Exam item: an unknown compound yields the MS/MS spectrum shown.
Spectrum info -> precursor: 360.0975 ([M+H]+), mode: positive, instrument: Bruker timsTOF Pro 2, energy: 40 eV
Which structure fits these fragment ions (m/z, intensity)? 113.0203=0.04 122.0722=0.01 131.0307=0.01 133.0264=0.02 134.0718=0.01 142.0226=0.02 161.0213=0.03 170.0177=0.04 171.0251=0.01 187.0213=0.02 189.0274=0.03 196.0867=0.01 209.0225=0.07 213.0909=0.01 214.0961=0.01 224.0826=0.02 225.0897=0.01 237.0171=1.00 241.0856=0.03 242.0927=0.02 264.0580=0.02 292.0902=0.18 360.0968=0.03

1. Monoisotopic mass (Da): 359.0893
2. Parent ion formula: C15H14F4N3O3+
3. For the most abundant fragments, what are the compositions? 237.0171 C9H5F4O3+, 209.0225 C8H5F4O2+, 113.0203 C6H3F2+
4. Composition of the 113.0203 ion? C6H3F2+
5. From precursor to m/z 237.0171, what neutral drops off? C6H9N3
6. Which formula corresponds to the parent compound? C15H13F4N3O3
7. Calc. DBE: 9
8. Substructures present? amide, benzene ring, pyrazole
9. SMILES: C(=O)(c1cc(OC(F)F)cc(OC(F)F)c1)N1CCCc2n[nH]cc21
